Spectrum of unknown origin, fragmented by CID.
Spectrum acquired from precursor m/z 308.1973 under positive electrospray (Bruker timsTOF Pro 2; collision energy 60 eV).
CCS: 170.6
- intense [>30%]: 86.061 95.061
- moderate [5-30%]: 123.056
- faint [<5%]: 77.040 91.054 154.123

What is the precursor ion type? [M+H]+. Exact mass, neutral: 307.1896. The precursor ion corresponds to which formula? C16H26N3O3+. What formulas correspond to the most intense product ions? 123.056 C6H7N2O+, 95.061 C5H7N2+, 91.054 C7H7+, 86.061 C4H8NO+. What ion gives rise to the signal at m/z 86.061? C4H8NO+. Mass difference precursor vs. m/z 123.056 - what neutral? C10H19NO2. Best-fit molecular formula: C16H25N3O3. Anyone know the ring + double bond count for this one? 6. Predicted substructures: amide, methoxy, morpholine, pyrazole. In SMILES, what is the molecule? COC1CCCC1C1COCCN1C(=O)Cc1cnn(C)c1. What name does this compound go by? 1-[3-(2-methoxycyclopentyl)morpholin-4-yl]-2-(1-methyl-1H-pyrazol-4-yl)ethan-1-one.
